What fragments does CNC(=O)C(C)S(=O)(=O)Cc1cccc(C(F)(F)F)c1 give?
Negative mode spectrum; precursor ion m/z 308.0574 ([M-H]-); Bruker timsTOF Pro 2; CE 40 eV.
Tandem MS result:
63.9624 20
73.9838 127
127.0545 218
131.0046 123
147.0621 768
158.0342 74
159.0436 513
167.0678 999
221.9949 31
CCS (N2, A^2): 161.9
